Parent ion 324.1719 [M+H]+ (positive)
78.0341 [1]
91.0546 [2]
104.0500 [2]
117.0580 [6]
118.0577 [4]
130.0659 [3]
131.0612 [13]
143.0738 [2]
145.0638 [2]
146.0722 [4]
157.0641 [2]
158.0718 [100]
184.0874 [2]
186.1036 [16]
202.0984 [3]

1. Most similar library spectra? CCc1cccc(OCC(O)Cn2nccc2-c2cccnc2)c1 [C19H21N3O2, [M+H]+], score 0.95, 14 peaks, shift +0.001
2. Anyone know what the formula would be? C19H21N3O2
3. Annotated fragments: 202.0984 C11H12N3O+; 186.1036 C11H12N3+; 158.0718 C9H8N3+; 146.0722 C8H8N3+
4. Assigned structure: Cc1cc(C)cc(OCC(O)Cn2nccc2-c2cccnc2)c1
5. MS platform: Bruker timsTOF Pro 2
6. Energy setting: 60 eV
